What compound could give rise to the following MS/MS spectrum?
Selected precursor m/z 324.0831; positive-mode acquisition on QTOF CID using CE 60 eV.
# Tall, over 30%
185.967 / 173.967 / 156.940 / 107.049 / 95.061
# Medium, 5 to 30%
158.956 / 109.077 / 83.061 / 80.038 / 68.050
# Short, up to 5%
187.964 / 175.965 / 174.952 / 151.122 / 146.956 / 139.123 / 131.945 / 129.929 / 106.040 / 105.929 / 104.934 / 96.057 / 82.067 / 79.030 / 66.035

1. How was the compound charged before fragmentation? [M+H]+
2. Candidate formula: C13H18BrN5
3. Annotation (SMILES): CCCCn1cc(CNc2ncc(Br)cn2)c(C)n1
